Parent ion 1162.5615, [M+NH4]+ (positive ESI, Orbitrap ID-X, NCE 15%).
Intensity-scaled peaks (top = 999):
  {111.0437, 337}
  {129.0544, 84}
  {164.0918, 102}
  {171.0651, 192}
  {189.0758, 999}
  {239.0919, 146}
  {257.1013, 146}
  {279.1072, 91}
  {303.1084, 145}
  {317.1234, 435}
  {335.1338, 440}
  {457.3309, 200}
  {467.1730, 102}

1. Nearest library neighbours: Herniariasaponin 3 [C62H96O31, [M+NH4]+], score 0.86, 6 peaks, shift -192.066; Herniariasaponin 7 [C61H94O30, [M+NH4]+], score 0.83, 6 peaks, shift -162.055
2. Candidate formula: C55H84O25
3. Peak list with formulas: 335.1338 C14H23O9+; 317.1234 C14H21O8+; 303.1084 C13H19O8+; 279.1072 C11H19O8+; 189.0758 C8H13O5+; 129.0544 C6H9O3+; 111.0437 C6H7O2+
4. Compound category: Lipids and lipid-like molecules > Prenol lipids > Terpene glycosides
5. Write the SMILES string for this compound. CC(=O)OC1C(C)OC(OC(=O)C23CCC(C)(C)CC2C2=CCC4C5(C)CC(O)C(OC6OC(C(=O)O)C(O)C(O)C6O)C(C)(C(=O)O)C5CCC4(C)C2(C)CC3)C(OC2OC(C)C(O)C(O)C2O)C1OC1OCC(O)(CO)C1O
